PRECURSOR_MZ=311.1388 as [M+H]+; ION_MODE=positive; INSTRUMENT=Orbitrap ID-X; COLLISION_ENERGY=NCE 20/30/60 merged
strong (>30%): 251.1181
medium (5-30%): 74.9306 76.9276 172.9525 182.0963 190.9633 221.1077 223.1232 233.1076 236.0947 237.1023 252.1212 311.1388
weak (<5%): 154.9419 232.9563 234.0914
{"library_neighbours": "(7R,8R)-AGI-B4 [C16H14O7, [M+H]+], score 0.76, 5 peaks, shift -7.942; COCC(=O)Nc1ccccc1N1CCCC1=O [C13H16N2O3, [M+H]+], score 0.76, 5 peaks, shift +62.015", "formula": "C18H18N2O3", "fragments": "251.1181 C16H15N2O+; 237.1023 C15H13N2O+; 236.0947 C15H12N2O+; 234.0914 C16H12NO+; 233.1076 C16H13N2+; 223.1232 C15H15N2+; 221.1077 C15H13N2+", "name": "Orantinib", "smiles": "C(Cc1c(C)[nH]c(C=C2C(=O)Nc3ccccc32)c1C)C(=O)O"}
